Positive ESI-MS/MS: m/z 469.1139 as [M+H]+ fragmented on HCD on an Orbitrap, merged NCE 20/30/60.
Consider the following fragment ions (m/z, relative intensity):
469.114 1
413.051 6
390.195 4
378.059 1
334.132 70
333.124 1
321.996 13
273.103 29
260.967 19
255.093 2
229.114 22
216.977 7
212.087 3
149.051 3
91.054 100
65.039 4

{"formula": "C21H26BrFN2O4", "smiles": "CC(C)(C)OC(=O)Nc1cc(Br)c(NCC(O)COCc2ccccc2)cc1F"}
